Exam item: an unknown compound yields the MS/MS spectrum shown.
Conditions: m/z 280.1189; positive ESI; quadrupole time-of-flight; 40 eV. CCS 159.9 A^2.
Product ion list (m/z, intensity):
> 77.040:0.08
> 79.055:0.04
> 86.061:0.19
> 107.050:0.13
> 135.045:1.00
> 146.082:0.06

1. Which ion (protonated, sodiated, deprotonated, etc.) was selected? [M+H]+
2. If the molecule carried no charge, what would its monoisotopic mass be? 279.1107
3. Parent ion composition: C14H18NO5+
4. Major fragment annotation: 135.045 C8H7O2+, 107.050 C7H7O+, 86.061 C4H8NO+
5. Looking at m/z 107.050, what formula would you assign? C7H7O+
6. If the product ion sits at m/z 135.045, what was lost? C6H11NO3
7. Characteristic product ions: 77.040 = phenyl
8. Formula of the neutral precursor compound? C14H17NO5
9. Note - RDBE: 7
10. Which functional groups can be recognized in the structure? carboxylic acid; amide; phenol; benzene ring; morpholine
11. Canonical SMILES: Cc1ccc(C(=O)N2CCOCC2CC(=O)O)c(O)c1
